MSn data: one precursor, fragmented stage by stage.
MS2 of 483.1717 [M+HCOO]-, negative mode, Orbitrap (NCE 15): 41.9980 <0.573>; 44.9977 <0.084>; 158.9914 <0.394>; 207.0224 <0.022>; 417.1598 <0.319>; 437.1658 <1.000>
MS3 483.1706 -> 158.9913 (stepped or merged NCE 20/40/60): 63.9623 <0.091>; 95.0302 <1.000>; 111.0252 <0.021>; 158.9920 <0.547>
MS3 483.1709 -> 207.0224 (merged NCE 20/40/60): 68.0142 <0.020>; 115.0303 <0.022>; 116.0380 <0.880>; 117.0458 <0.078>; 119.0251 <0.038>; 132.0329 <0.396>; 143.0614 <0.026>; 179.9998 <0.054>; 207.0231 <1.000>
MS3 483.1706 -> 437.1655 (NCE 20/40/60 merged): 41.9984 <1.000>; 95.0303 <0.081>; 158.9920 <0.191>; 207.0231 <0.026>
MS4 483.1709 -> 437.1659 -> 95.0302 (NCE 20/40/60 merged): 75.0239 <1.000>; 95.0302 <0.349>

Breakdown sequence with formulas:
C21H28FN4O6S- -(C12H21FN2O4)-> C9H7N2O2S-
C21H28FN4O6S- -(CH2O2)-> C20H26FN4O4S- -(C14H22N4O4S)-> C6H4F-
Provide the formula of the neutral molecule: C20H27FN4O4S
Which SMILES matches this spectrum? CC1CCCN(CCCNC(=O)c2nc(CCS(=O)(=O)c3ccc(F)cc3)no2)C1
What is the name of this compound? 3-[2-(4-FLUOROBENZENESULFONYL)ETHYL]-N-[3-(3-METHYLPIPERIDIN-1-YL)PROPYL]-1,2,4-OXADIAZOLE-5-CARBOXAMIDE
